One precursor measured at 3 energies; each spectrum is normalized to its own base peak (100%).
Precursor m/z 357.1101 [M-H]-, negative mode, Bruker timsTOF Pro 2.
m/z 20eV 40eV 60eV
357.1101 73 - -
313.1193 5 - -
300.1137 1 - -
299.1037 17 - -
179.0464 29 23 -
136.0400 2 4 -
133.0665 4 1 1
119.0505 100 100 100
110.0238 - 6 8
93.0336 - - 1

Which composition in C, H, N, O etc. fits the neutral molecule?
C18H18N2O6
Exam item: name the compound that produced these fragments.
2-{4-[1-({2H,3H-[1,4]dioxino[2,3-b]pyridin-6-yl}formamido)ethyl]phenoxy}acetic acid
Connectivity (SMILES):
CC(NC(=O)c1ccc2c(n1)OCCO2)c1ccc(OCC(=O)O)cc1
